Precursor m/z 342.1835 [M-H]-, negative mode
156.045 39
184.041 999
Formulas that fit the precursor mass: C12H25N9OS (+1.5 ppm), C19H25N3O3 (+3.5 ppm), C14H31F2N3S2 (-5.7 ppm); 39 CHNOPSFCl formulas within 10 ppm
Identify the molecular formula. C19H25N3O3
Which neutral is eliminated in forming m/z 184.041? C8H18N2O
Structure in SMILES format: COC1CC(CN(C)C(=O)Cc2cc3ccccc3[nH]c2=O)N(C)C1
Instrument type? Bruker timsTOF Pro 2
Which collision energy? 40 eV
CCS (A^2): 180.0
